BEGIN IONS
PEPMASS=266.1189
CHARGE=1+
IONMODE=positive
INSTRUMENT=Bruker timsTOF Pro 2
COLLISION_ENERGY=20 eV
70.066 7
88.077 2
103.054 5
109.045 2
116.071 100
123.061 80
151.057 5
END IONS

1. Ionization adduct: [M+H]+
2. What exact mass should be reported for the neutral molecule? 265.1114
3. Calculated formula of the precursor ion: C14H17FNO3+
4. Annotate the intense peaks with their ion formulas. 151.057 C9H8FO+; 123.061 C8H8F+; 116.071 C5H10NO2+; 103.054 C8H7+; 70.066 C4H8N+
5. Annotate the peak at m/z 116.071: C5H10NO2+
6. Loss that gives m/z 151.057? C5H9NO2
7. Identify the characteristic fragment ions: 109.045 = fluorobenzyl
8. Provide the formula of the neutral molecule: C14H16FNO3
9. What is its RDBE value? 7
10. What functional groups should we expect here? carboxylic acid, amide, benzene ring, aryl fluoride
11. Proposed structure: O=C(O)CN(C(=O)CCc1ccccc1F)C1CC1
